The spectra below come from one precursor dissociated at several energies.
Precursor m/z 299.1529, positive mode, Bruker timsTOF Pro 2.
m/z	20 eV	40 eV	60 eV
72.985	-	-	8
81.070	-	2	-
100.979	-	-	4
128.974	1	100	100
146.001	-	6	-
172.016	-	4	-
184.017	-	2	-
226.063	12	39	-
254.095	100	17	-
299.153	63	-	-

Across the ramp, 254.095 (C13H17ClNO2+) is the base peak at the low end and 128.974 (C5H2ClO2+) at the high end.
1. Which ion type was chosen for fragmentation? [M+H]+
2. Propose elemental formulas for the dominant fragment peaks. 254.095 C13H17ClNO2+, 226.063 C11H13ClNO2+, 128.974 C5H2ClO2+
3. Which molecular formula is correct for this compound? C15H23ClN2O2
4. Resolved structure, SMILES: CC1CCCC(CCN(C)C)N1C(=O)c1ccc(Cl)o1
